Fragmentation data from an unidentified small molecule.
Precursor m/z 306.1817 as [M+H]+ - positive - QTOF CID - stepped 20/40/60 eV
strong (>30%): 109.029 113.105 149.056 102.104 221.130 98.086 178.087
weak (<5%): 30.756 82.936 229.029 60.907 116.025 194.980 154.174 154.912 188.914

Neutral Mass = 305.1739
Formula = C16H23N3O3
Rdbe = 7
Name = N-cyclopropyl-2-[4-(2-methylfuran-3-carbonyl)piperazin-1-yl]propanamide
Smiles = Cc1occc1C(=O)N1CCN(C(C)C(=O)NC2CC2)CC1
